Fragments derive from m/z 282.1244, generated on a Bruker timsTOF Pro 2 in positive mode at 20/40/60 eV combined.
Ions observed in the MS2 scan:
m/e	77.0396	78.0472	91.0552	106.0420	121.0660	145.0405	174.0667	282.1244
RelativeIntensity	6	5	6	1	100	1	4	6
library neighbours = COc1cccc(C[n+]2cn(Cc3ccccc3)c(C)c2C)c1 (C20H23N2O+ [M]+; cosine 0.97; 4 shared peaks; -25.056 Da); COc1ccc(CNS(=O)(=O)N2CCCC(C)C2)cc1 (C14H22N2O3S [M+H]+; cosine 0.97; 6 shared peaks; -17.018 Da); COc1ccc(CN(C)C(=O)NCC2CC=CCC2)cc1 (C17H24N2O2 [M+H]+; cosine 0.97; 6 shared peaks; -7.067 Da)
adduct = [M+H]+
candidate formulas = C7H17FN7O2P (+2.1 ppm), C16H15N3O2 (+2.5 ppm), C8H20ClN7S (-6.5 ppm), C9H12FN9O (+8.0 ppm), C9H20FN5S2 (+9.6 ppm); 21 CHNOPSFCl formulas within 10 ppm
formula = C16H15N3O2
precursor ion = C16H16N3O2+
diagnostic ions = 121.0660 = methoxybenzyl, 91.0552 = benzyl/tropylium, 77.0396 = phenyl
groups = methoxy, benzene ring, pyrimidine
smiles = COc1ccc(CNc2nc3ccccc3c(=O)[nH]2)cc1
